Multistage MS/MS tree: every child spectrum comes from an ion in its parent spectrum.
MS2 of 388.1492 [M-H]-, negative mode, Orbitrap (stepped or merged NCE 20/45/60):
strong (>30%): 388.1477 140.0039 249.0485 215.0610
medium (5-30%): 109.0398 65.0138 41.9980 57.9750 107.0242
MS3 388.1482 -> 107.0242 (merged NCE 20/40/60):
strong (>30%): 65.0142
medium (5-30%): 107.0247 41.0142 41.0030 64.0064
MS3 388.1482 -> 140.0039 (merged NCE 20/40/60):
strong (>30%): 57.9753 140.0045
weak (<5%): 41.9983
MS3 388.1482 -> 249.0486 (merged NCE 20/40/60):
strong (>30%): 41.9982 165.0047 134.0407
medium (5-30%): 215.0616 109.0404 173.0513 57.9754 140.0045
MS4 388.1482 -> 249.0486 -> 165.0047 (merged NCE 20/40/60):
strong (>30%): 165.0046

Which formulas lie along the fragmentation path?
C20H23FN3O2S- -(C15H20FNOS)-> C5H3N2O-
C20H23FN3O2S- -(C15H19FNO)-> C5H4N2OS-
1. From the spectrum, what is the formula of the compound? C20H24FN3O2S
2. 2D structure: O=C(Cc1cc(=O)nc(SCc2ccc(F)cc2)[nH]1)NCC1CCCCC1
